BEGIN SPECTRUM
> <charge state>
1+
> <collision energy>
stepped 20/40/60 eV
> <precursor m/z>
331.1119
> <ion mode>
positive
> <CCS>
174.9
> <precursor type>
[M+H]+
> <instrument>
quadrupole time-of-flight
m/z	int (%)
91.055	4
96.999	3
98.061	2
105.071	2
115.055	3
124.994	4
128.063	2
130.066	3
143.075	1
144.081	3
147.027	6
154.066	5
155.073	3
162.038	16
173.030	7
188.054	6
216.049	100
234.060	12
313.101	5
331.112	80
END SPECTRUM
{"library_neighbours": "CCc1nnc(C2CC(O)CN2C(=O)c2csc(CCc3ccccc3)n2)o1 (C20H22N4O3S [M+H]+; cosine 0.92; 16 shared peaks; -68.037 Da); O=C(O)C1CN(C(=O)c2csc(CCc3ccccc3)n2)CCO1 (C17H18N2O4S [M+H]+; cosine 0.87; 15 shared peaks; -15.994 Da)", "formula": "C17H18N2O3S", "fragments": "313.101 C17H17N2O2S+, 216.049 C12H10NOS+, 188.054 C11H10NS+, 124.994 C5H3NOS+, 96.999 C4H3NS+, 91.055 C7H7+", "diagnostic_ions": "91.055 = benzyl/tropylium", "smiles": "O=C(O)C1CCN(C(=O)c2csc(CCc3ccccc3)n2)C1"}
